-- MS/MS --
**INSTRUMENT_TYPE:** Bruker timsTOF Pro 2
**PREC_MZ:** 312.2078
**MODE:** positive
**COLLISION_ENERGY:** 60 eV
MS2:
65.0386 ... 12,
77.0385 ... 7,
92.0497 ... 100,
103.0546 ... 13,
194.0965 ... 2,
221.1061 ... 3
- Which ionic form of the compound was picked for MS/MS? [M+H]+
- Neutral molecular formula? C19H25N3O
- Does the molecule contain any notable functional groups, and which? amide, tertiary amine, benzene ring, pyridine
- What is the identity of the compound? N-[2-(diethylamino)-2-phenylethyl]-6-methylpyridine-2-carboxamide
- Structure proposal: c1ccc(C(CNC(=O)c2cccc(C)n2)N(CC)CC)cc1
